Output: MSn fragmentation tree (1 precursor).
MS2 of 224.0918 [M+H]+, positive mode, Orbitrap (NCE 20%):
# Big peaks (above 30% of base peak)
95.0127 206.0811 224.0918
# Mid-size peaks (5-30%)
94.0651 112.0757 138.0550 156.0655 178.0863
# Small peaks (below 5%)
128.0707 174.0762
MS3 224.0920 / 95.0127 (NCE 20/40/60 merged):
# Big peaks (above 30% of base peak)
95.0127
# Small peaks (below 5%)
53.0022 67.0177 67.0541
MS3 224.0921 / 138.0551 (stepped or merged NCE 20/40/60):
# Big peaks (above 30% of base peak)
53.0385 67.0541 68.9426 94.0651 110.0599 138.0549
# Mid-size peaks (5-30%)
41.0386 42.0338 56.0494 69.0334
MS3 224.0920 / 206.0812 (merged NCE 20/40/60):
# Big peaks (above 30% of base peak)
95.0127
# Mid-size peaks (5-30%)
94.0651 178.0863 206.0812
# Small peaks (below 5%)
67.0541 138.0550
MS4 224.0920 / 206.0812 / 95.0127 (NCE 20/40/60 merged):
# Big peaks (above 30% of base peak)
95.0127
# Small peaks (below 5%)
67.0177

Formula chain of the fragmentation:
C11H14NO4+, minus C6H11NO2 gives C5H3O2+
C11H14NO4+, minus C4H6O2 gives C7H8NO2+
C11H14NO4+, minus H2O gives C11H12NO3+, minus C6H9NO gives C5H3O2+
formula	C11H13NO4
smiles	C(=O)(O)C1CCCN(C(=O)c2ccco2)C1
